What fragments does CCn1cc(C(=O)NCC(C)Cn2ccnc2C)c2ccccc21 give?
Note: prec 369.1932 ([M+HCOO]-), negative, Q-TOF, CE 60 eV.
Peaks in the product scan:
m/z	81.045	116.050	153.115
I(rel)	93	100	18
CCS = 207.2
